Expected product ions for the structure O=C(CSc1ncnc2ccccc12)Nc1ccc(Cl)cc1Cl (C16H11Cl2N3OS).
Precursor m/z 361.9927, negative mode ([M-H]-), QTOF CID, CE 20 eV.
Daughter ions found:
[288.0104, 100]
[161.0176, 71] "C8H5N2S-"
[145.0421, 12]
[175.0321, 10]
[361.9895, 9] "C16H10Cl2N3OS-"
[176.9315, 9]
CCS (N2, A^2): 183.5
